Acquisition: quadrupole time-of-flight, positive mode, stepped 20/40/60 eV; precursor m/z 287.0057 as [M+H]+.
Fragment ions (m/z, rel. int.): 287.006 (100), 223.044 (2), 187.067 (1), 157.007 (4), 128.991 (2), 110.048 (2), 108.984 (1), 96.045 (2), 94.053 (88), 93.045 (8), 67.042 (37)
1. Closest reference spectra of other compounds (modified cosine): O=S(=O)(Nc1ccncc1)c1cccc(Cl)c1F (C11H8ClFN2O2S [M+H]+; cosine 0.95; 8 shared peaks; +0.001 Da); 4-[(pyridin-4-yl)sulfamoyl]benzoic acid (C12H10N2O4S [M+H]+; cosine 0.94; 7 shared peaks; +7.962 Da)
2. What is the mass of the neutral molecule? 285.9979
3. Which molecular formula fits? C11H8ClFN2O2S
4. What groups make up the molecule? sulfonamide; benzene ring; pyridine; aryl fluoride; aryl chloride
5. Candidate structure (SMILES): O=S(=O)(Nc1ccncc1)c1c(F)cccc1Cl
